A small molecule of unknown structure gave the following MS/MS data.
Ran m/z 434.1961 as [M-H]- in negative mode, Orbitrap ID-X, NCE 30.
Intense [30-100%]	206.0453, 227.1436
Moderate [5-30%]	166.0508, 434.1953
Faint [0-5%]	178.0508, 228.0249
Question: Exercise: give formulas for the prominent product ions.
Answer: 227.1436 C16H19O-; 206.0453 C10H8NO4-; 166.0508 C8H8NO3-
Question: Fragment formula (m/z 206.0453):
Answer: C10H8NO4-
Question: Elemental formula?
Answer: C26H29NO5
Question: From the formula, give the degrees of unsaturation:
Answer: 13
Question: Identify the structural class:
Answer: Benzene and substituted derivatives / Benzoic acids and derivatives
Question: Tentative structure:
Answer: COC(=O)c1ccc(O)c(NC(=O)COc2ccc(C34CC5CC(CC(C5)C3)C4)cc2)c1
